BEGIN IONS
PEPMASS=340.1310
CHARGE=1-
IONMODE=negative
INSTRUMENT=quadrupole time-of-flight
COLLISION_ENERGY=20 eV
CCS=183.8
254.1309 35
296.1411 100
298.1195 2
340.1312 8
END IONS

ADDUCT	[M-H]-
NEUTRAL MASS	341.1376
CANDIDATE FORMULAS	C10H21ClFN7O3 (+1.3 ppm), C18H19N3O4 (+2.1 ppm), C21H18F3N (-2.5 ppm), C16H24FN3S2 (-3.8 ppm), C15H20F5NO2 (-9.2 ppm); 55 CHNOPSFCl formulas within 10 ppm
FORMULA	C18H19N3O4
NEUTRAL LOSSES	CO2 (carbon dioxide) to 296.1411
SMILES	CCN(Cc1ccccc1NC(=O)c1ccc(C(=O)O)nc1)C(C)=O
